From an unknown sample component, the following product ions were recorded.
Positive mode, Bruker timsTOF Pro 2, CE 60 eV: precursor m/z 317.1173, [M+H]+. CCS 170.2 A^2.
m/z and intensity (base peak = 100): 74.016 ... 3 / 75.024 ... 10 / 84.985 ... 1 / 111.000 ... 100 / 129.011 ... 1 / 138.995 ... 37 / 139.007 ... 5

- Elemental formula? C16H17ClN4O
- Structure, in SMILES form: O=C(c1ccc(Cl)cc1)N1CCCN(c2cnccn2)CC1
